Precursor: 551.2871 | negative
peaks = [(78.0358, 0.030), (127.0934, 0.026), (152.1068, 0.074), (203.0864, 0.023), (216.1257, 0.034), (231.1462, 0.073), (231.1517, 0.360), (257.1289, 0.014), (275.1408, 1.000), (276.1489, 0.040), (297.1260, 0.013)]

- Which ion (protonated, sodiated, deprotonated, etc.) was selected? [2M-H]-
- Elemental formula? C15H20N2O3
- Main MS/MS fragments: 275.1408 C15H19N2O3-; 231.1517 C14H19N2O-; 152.1068 C9H14NO-; 78.0358 C5H4N-
- Index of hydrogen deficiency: 7
- SMILES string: CC(NC(=O)C1CCC(C(=O)O)CC1)c1cccnc1
- Identified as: (1r,4r)-4-{[1-(pyridin-3-yl)ethyl]carbamoyl}cyclohexane-1-carboxylic acid
- MS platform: Bruker timsTOF Pro 2
- CE: 60 eV
- CCS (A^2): 230.1
